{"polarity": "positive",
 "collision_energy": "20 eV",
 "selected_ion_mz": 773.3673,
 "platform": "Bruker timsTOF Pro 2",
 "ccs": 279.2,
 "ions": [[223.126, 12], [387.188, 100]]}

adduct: [2M+H]+
formula: C22H24F2N2O2
fragments: 387.188 C22H25F2N2O2+
groups: amide, secondary amine, benzene ring, piperidine, aryl fluoride
smiles: O=C(c1ccccc1F)N1CCC(NC2CCCOc3cc(F)ccc32)CC1
name: N-(8-fluoro-2,3,4,5-tetrahydro-1-benzoxepin-5-yl)-1-(2-fluorobenzoyl)piperidin-4-amine
